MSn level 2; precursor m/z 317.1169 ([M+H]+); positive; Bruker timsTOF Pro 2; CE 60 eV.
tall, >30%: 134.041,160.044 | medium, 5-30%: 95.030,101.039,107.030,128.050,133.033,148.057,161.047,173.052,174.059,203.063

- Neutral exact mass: 316.1084
- Chemical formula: C14H13FN6O2
- What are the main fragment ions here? 203.063 C11H8FN2O+; 173.052 C10H6FN2+; 160.044 C9H5FN2+
- Known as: 1-(4-fluorophenyl)-N-(5-methoxy-1H-1,2,4-triazol-3-yl)-5-methyl-1H-pyrazole-3-carboxamide
- Suggested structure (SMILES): COc1nc(NC(=O)c2cc(C)n(-c3ccc(F)cc3)n2)n[nH]1
